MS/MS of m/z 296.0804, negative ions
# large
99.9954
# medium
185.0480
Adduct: [M-H]-
Candidate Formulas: C13H16ClN3O3 (-1.2 ppm), C11H12FN5O4 (+1.2 ppm), C7H17ClN7O2P (+2.3 ppm), C8H13F2N5O5 (-2.7 ppm); 17 CHNOPSFCl formulas within 5 ppm
Formula: C13H16ClN3O3
Smiles: C1(=O)C(N(CCC)C(=O)c2cc(Cl)c[nH]2)CC(=O)N1C
Instrument: Orbitrap ID-X
Collision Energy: NCE 60
